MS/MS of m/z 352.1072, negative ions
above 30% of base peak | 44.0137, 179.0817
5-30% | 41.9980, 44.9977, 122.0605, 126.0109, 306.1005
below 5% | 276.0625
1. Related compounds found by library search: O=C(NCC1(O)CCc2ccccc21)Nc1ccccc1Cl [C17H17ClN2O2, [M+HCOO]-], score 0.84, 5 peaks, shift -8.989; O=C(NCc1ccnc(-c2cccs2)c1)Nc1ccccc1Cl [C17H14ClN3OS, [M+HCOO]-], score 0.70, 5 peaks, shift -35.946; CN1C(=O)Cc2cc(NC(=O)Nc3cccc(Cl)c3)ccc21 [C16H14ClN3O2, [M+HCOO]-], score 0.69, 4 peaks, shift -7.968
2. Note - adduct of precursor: [M+HCOO]-
3. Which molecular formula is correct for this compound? C15H18ClN3O2
4. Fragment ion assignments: 306.1005 C15H17ClN3O2-; 179.0817 C9H11N2O2-; 122.0605 C7H8NO-; 44.0137 CH2NO-; 41.9980 CNO-
5. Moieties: alcohol, urea, benzene ring, aryl chloride
6. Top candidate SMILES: Cn1cccc1C(O)CCNC(=O)Nc1ccccc1Cl
7. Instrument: Orbitrap ID-X
8. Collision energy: NCE 20%
